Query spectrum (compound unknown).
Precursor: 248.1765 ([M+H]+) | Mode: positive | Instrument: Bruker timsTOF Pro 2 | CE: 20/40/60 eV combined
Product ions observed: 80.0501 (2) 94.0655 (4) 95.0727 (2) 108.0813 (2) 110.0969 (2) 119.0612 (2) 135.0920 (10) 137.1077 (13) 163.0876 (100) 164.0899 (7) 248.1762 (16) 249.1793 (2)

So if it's [M+H]+, the molecule itself is 248.1765 - 1.0073 = 247.1692 Da.
How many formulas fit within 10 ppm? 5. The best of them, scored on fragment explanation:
C14H21N3O +3.1 ppm, 93%
C12H26NO2P -3.6 ppm, 71%
C13H26ClNO -4.3 ppm, 68%
Assigned: C14H21N3O; ppm error +3.1; rings + double bonds 6.
Sub-formulas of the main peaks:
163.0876 C9H11N2O+, loss of C5H11N
137.1077 C8H13N2+, loss of C6H9NO
135.0920 C8H11N2+, loss of C6H11NO
94.0655 C6H8N+, loss of C8H14N2O
Cleaved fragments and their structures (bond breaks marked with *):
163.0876 *C(=O)Nc1c(C)cc(C)nc1C
137.1077 *Nc1c(C)cc(C)nc1C
135.0920 *Nc1c(C)cc(C)nc1C
Correct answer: C1CCC(NC(=O)Nc2c(C)cc(C)nc2C)C1 with formula C14H21N3O
